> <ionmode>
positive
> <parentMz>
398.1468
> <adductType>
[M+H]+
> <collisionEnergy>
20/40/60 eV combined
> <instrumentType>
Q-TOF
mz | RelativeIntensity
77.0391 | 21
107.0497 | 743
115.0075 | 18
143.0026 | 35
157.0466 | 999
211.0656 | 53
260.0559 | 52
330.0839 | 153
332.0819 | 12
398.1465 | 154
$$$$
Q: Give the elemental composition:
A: C17H21F2N5O2S
Q: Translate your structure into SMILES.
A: CN(Cc1ccc(OC(F)F)cc1)C(=O)CSc1nnnn1C1CCCC1
